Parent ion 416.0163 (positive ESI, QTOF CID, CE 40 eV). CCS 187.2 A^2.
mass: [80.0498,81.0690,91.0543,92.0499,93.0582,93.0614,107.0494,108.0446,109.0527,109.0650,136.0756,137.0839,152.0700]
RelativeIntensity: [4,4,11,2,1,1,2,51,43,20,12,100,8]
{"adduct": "[M+H]+", "precursor_ion": "C16H19BrNO5S+", "fragments": "137.0839 C8H11NO+; 136.0756 C8H10NO+; 109.0650 C7H9O+; 109.0527 C6H7NO+; 108.0446 C6H6NO+", "formula": "C16H18BrNO5S", "smiles": "CCOc1ccccc1NS(=O)(=O)c1cc(OC)c(Br)cc1OC"}
